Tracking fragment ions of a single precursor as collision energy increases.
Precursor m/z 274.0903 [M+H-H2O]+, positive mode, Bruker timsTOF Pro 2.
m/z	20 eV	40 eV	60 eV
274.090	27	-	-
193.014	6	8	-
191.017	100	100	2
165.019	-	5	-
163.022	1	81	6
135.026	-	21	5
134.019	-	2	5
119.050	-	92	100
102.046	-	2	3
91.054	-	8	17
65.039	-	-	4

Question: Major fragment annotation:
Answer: 191.017 C10H7O2S+; 163.022 C9H7OS+; 135.026 C8H7S+
Question: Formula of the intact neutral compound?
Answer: C15H17NO3S
Question: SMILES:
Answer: Cc1ccc(-c2ccc(C(=O)NCC3(CO)CC3)s2)o1
